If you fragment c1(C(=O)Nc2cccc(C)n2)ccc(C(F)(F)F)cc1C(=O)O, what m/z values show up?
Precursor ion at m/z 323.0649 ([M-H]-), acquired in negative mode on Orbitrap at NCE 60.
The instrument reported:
BEGIN PEAKS
m=41.998 h=6,
m=133.040 h=4,
m=145.027 h=100,
m=189.016 h=5
END PEAKS
